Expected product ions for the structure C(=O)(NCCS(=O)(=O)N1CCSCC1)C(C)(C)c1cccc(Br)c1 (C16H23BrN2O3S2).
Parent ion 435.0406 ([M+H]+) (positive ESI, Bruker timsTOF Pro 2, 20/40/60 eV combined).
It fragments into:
tall, above 30% of base peak | 104.0529 168.9661 196.9968 198.9941 331.9903 332.0002 333.9950
medium, 5-30% | 118.0777 270.0313 332.9979 333.9831
short, below 5% | 76.0218 117.0702 268.0351
Collision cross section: 194.5
